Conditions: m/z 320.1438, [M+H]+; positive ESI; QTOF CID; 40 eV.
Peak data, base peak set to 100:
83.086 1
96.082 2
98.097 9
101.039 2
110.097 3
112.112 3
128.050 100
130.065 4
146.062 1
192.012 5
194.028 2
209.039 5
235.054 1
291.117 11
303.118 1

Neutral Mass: 319.1354
Precursor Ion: C16H22N3O2S+
Fragments: 291.117 C15H19N2O2S+; 128.050 C9H6N+; 98.097 C6H12N+
Formula: C16H21N3O2S
Rdbe: 8
Groups: primary amine, sulfonamide, benzene ring, pyridine, piperidine
Smiles: c1cnc2cccc(S(=O)(=O)N3CCCC(C)C3CN)c2c1
